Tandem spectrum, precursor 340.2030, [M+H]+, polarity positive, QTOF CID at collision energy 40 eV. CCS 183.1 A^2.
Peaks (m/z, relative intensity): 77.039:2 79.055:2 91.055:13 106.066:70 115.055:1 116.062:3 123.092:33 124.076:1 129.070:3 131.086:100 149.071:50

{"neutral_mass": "339.1947", "precursor_ion": "C20H26N3O2+", "fragments": "149.071 C8H9N2O+; 131.086 C10H11+; 123.092 C7H11N2+; 106.066 C7H8N+; 91.055 C7H7+", "diagnostic_ions": "91.055 = benzyl/tropylium", "formula": "C20H25N3O2", "rdbe": "10", "groups": "alcohol, urea, benzene ring, pyridine", "smiles": "Cc1cccnc1CNC(=O)N(CCO)C1CCCc2ccccc21"}
